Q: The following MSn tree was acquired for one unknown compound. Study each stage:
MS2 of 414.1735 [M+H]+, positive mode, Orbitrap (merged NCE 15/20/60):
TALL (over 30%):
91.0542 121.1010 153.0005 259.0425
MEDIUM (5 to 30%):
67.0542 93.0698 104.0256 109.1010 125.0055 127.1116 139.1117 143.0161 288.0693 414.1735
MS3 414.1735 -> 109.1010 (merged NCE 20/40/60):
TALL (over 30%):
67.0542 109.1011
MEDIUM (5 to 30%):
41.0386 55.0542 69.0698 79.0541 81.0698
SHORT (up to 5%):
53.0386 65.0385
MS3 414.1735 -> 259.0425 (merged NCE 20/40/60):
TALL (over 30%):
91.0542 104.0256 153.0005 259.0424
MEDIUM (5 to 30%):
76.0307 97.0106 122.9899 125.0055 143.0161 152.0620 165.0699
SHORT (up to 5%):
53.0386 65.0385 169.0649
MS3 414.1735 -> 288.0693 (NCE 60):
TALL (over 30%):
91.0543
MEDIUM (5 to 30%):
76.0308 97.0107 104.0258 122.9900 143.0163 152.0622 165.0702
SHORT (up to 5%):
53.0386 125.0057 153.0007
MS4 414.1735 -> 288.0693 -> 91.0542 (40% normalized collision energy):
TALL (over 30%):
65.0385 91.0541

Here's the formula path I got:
C23H28NO4S+ -(C15H15NO4S)-> C8H13+
C23H28NO4S+ -(C9H17NO)-> C14H11O3S+
C23H28NO4S+ -(C8H14O)-> C15H14NO3S+ -(C8H7NO3S)-> C7H7+
1. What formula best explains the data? C23H27NO4S
2. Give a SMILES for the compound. CC1(CNC(=O)c2cccc(S(=O)(=O)Cc3ccccc3)c2)CCOC1C1CC1
